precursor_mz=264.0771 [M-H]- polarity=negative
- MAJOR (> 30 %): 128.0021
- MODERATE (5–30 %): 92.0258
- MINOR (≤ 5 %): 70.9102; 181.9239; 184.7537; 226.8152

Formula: C10H12ClN7
Groups: piperidine, pyrimidine, aryl chloride
Smiles: Clc1cnc(N2CCCC(c3nnn[nH]3)C2)nc1
Instrument: Bruker timsTOF Pro 2
Collision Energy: 60 eV
Ccs: 164.9
